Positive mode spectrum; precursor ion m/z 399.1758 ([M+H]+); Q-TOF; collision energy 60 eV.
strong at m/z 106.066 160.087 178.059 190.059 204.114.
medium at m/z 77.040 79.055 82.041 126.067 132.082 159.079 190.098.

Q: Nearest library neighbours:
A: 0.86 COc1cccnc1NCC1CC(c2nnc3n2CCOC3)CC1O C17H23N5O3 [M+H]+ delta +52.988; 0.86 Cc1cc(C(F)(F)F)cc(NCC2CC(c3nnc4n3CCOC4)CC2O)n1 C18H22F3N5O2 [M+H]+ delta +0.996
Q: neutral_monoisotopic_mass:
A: 398.1678
Q: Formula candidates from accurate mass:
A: C17H21F3N6O2 (+1.8 ppm), C21H25F3O4 (-4.9 ppm), C17H27ClN6OS (+7.4 ppm), C15H29ClFN4O3P (+8.9 ppm); 114 CHNOPSFCl formulas within 10 ppm
Q: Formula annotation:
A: C17H21F3N6O2
Q: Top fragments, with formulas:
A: 190.059 C7H7F3N3+; 178.059 C6H7F3N3+; 160.087 C9H10N3+
Q: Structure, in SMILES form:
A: Cc1cc(C(F)(F)F)c(NCC2CC(c3nnc4n3CCOC4)CC2O)nn1
